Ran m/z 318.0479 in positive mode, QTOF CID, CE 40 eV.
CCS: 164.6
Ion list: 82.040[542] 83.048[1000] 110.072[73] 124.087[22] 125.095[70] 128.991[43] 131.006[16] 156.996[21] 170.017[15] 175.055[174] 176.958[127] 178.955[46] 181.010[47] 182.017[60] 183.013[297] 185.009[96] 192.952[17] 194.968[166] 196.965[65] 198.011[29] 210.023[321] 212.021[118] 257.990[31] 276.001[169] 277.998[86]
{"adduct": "[M+H]+", "formula": "C12H13ClFN3O2S", "smiles": "c1cn(C(C)C)nc1NS(=O)(=O)c1cccc(Cl)c1F", "name": "3-chloro-2-fluoro-N-[1-(propan-2-yl)-1H-pyrazol-3-yl]benzene-1-sulfonamide"}
